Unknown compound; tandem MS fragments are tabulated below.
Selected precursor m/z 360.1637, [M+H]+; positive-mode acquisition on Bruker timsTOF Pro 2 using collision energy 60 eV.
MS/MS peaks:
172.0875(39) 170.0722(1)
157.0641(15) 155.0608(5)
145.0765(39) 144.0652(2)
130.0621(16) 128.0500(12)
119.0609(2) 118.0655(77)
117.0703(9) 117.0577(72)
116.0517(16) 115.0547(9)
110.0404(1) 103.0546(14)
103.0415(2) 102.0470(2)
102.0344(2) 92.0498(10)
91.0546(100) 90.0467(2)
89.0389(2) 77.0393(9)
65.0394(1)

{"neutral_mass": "359.1558", "fragments": "145.0765 C9H9N2+; 118.0655 C8H8N+; 103.0546 C8H7+; 92.0498 C6H6N+; 91.0546 C7H7+", "formula": "C18H19F2N5O", "groups": "secondary amine; benzene ring; pyridine", "smiles": "CC(NCc1cccnc1OCC(F)F)c1ccc(-n2cncn2)cc1"}
